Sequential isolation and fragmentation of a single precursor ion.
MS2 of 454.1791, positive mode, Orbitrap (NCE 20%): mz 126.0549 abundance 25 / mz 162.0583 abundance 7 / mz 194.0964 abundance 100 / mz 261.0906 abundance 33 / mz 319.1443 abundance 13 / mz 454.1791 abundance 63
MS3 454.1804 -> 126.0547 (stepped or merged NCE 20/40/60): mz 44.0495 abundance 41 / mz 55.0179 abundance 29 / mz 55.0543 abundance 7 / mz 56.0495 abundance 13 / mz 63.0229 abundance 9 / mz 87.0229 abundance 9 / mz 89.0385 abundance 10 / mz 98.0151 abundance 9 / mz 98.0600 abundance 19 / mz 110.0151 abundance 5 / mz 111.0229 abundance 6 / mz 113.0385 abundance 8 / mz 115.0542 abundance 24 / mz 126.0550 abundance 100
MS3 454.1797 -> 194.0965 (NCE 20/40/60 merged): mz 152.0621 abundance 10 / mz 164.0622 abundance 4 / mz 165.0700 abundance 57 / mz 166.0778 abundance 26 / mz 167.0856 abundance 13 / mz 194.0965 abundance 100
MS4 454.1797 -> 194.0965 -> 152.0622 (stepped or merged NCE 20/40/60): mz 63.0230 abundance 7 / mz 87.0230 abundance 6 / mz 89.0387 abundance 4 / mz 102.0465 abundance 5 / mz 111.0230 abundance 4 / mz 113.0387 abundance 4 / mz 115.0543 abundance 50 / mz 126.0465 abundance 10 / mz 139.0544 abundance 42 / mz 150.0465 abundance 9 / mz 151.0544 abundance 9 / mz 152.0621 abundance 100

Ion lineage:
C24H28N3O4S+ -(C18H20N2O2S)-> C6H8NO2+
C24H28N3O4S+ -(C10H16N2O4S)-> C14H12N+ -(C2H4N)-> C12H8+
adduct	[M+H]+
formula	C24H27N3O4S
smiles	O=C(NCCN1CCS(=O)(=O)CC1)C1CC(=O)N(c2ccc3c(c2)Cc2ccccc2-3)C1
